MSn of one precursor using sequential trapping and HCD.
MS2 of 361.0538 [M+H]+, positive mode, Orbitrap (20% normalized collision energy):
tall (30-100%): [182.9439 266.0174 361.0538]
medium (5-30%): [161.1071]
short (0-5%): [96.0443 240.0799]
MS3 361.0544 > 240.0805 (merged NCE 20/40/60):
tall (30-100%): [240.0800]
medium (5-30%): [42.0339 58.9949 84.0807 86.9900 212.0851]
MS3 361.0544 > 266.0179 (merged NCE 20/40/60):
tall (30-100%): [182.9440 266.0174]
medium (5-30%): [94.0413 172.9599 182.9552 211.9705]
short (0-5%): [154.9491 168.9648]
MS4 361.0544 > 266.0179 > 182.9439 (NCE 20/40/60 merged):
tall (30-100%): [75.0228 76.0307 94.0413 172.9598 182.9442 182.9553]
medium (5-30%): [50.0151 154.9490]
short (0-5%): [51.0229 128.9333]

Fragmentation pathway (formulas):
C17H18BrN2O2+ -(C5H5NO)-> C12H13BrNO+ -(C5H9N)-> C7H4BrO+
Q: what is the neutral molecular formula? C17H17BrN2O2. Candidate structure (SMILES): c1(OCC2CCN(C(=O)c3ccccc3Br)C2)ccccn1.
